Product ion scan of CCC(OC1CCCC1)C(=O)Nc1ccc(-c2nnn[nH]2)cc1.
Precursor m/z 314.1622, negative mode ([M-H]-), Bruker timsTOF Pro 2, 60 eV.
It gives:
**Dominant, 30-100%** 158.061 [C10H8NO-]	114.036	104.051 [C7H6N-]	103.044 [C7H5N-]	102.057 [C4H8NO2-]	83.051 [C5H7O-]	81.035 [C5H5O-]	76.019
**Intermediate, 5-30%** 157.052	156.045 [C10H6NO-]	132.045	85.066 [C5H9O-]
CCS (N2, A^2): 190.8
